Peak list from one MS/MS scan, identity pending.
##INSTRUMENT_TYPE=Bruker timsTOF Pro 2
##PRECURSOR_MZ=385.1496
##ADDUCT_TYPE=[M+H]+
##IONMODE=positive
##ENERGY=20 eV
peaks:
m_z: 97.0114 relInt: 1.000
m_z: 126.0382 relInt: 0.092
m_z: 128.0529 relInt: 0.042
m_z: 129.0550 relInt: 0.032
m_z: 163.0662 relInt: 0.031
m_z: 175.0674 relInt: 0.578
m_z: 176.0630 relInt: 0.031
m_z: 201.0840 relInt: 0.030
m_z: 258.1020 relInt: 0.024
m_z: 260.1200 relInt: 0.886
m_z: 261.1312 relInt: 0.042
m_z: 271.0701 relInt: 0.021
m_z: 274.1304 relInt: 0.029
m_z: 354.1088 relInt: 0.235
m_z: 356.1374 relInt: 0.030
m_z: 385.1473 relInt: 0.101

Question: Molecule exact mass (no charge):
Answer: 384.1420
Question: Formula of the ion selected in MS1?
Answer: C20H22FN4OS+
Question: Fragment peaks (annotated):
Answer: 354.1088 C19H17FN3OS+, 260.1200 C14H15FN3O+, 175.0674 C10H8FN2+, 163.0662 C9H8FN2+, 128.0529 C6H10NS+
Question: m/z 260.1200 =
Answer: C14H15FN3O+
Question: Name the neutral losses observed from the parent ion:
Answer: CH5N (methylamine) to 354.1088
Question: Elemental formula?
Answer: C20H21FN4OS
Question: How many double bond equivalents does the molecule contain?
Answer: 12
Question: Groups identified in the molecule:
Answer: lactam, secondary amine, benzene ring, thiophene, pyrazole, aryl fluoride
Question: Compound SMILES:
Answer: CN1C(=O)CC(CNCc2ccsc2)C1c1cnn(-c2ccc(F)cc2)c1
